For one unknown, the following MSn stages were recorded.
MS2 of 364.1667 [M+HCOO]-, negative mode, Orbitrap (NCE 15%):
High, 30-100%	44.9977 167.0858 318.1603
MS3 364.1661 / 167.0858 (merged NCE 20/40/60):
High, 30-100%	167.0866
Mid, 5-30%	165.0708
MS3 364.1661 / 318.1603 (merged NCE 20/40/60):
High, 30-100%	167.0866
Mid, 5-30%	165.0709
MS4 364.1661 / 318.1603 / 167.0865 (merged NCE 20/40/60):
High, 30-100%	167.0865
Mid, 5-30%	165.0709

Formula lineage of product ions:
C21H22N3O3-, minus C8H11N3O3 gives C13H11-
C21H22N3O3-, minus CH2O2 gives C20H20N3O-, minus C7H9N3O gives C13H11-
{"formula": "C20H21N3O", "smiles": "O=C(NCCCn1ccnc1)C(c1ccccc1)c1ccccc1"}
